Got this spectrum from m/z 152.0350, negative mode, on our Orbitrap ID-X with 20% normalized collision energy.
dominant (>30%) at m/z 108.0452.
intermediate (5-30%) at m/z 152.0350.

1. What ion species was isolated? [M-H]-
2. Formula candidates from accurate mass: C5H9F2NS (-0.7 ppm), C7H7NO3 (-2.1 ppm)
3. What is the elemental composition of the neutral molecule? C7H7NO3
4. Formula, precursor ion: C7H6NO3-
5. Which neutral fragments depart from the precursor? CO2 (carbon dioxide) to 108.0452
6. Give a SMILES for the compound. Cn1c(C(=O)O)cccc1=O
